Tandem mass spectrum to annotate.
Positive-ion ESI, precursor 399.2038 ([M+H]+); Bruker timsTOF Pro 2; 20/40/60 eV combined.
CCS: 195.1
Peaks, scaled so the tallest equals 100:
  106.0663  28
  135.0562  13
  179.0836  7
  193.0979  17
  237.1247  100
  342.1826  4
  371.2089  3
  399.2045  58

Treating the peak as [M+H]+ leaves a neutral of 399.2038 - 1.0073 = 398.1965 Da.
Searched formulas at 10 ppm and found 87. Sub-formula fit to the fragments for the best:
C18H27FN4O5 -0.1 ppm, 100%
C14H26N10O2S +1.1 ppm, 100%
C19H31N2O5P -1.3 ppm, 100%
C21H26N4O4 +2.8 ppm, 100%
Tied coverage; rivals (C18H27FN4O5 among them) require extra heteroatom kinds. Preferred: C21H26N4O4, +2.8 ppm, RDBE 11.
Fragment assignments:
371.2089 C20H27N4O3+, loss of carbon monoxide (CO)
342.1826 C19H24N3O3+, loss of C2H3NO
237.1247 C12H17N2O3+, loss of C9H10N2O
193.0979 C10H13N2O2+, loss of C11H14N2O2
135.0562 C7H7N2O+, loss of C14H20N2O3
106.0663 C7H8N+, loss of C14H19N3O4
Annotation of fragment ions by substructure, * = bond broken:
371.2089 *CN(Cc1ccccc1N*)C(=O)c1nn(CCOC)c2c1CC(C)OC2C
342.1826 *c1ccccc1CN(*)C(=O)c1nn(CCOC)c2c1CC(C)OC2C
237.1247 *C(=O)c1nn(CCOC)c2c1CC(C)OC2C
106.0663 *Cc1ccccc1N*
These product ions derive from CC1Cc2c(C(=O)N3CC(=O)Nc4ccccc4C3)nn(CCOC)c2C(C)O1, molecular formula C21H26N4O4.
